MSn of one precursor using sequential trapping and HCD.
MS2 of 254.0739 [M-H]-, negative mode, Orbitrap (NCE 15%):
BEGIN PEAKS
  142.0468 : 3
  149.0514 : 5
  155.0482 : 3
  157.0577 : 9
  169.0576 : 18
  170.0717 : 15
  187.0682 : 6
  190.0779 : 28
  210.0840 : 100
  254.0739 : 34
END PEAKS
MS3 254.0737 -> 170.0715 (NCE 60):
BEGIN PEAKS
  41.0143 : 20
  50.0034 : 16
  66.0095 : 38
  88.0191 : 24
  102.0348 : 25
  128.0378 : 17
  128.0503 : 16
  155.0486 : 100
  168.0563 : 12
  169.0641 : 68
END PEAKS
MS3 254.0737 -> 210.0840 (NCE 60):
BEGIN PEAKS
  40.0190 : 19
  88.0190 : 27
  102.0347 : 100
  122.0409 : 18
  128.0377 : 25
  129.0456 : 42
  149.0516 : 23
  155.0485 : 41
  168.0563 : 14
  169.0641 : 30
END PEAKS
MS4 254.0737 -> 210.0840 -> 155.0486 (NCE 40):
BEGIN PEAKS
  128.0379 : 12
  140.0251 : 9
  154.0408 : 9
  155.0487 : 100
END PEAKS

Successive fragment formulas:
C11H10F2N3O2- -(CH2F2O2)-> C10H8N3-
C11H10F2N3O2- -(CO2)-> C10H10F2N3- -(CH5F2)-> C9H5N3-
Question: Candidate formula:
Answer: C11H11F2N3O2
Question: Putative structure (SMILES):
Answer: Cc1cc(C(F)F)c2c(C)nn(CC(=O)O)c2n1
